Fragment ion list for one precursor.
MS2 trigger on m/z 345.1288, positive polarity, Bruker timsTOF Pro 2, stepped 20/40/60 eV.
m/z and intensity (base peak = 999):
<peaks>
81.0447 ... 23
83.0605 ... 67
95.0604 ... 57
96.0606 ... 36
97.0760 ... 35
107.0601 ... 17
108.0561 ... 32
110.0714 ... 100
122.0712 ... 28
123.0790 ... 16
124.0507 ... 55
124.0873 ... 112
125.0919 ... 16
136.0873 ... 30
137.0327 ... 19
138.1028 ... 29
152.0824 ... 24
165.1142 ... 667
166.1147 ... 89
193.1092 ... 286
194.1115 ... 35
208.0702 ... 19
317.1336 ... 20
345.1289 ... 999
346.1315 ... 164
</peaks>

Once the [M+H]+ adduct is accounted for, M = 345.1288 - 1.0073 = 344.1215 Da.
Of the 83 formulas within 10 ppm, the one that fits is C13H15F3N6O2 (+1.9 ppm, RDBE 8).
So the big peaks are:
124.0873 C6H10N3+, loss of C7H6F3N3O2
124.0507 C5H6N3O+, loss of C8H10F3N3O
110.0714 C5H8N3+, loss of C8H8F3N3O2
108.0561 C5H6N3+, loss of C8H10F3N3O2
97.0760 C5H9N2+, loss of C8H7F3N4O2
95.0604 C5H7N2+, loss of C8H9F3N4O2
83.0605 C4H7N2+, loss of C9H9F3N4O2
Annotation: Cn1cc(N2CCN(Cc3nc(CC(F)(F)F)no3)CC2=O)cn1, C13H15F3N6O2
